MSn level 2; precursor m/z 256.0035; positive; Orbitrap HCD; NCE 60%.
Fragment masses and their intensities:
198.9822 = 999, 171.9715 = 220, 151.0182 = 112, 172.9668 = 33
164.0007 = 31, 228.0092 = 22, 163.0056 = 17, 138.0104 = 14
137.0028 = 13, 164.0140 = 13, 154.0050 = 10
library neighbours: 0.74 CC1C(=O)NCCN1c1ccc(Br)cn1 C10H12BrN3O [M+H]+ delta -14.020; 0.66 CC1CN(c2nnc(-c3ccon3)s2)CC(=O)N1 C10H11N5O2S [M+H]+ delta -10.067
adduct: [M+H]+
formula: C10H7Cl2N3O
precursor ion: C10H8Cl2N3O+
fragments: 198.9822 C8H5Cl2N2+, 171.9715 C7H4Cl2N+, 164.0007 C7H3ClN3+, 151.0182 C8H6ClN+
class: Organoheterocyclic compounds > Diazanaphthalenes > Benzodiazines
name: anagrelide
smiles: O=C1CN2Cc3c(ccc(Cl)c3Cl)NC2=N1
